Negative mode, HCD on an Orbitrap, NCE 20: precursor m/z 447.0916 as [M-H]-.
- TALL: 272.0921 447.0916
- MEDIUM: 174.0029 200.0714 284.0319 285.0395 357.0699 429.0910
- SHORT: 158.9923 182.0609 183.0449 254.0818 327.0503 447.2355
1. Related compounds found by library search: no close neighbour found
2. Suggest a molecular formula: C21H20O11
3. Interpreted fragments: 285.0395 C15H9O6-, 284.0319 C15H8O6-
4. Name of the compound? Astragalin
5. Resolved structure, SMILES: C1(O)C(O)C(CO)OC(Oc2c(-c3ccc(O)cc3)oc3cc(O)cc(O)c3c2=O)C1O
